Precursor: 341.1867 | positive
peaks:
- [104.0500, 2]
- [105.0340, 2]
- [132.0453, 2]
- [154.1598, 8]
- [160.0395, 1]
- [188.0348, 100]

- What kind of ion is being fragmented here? [M+H]+
- Empirical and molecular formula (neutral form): C20H24N2O3
- Major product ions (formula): 188.0348 C10H6NO3+; 154.1598 C10H20N+
- Does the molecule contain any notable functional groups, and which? amide; pyridine; piperidine; furan
- Any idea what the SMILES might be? c1ccoc1-c1ccc(C(=O)N2CCC3(CCCCC3)CC2)c(=O)[nH]1
- Identity: 3-{3-azaspiro[5.5]undecane-3-carbonyl}-6-(furan-2-yl)-1,2-dihydropyridin-2-one
- Instrument: Bruker timsTOF Pro 2
- Energy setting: 40 eV
- Collision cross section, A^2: 184.4
